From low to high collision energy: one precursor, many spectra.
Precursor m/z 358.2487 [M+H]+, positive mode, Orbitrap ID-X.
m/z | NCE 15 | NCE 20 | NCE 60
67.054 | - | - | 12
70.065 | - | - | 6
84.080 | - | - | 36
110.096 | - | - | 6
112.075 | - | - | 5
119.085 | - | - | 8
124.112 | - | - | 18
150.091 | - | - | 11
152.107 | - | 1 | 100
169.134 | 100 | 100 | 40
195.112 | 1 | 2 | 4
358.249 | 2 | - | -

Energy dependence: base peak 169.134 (C9H17N2O+) at low CE -> 152.107 (C9H14NO+) at high CE.
MS2 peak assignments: 169.134 C9H17N2O+, 152.107 C9H14NO+, 150.091 C9H12NO+, 124.112 C8H14N+, 84.080 C5H10N+, 67.054 C5H7+. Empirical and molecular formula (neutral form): C21H31N3O2. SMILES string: Cc1cc(C)cc(CC(C)NC(=O)N2CCCCC2C2CNC(=O)C2)c1.
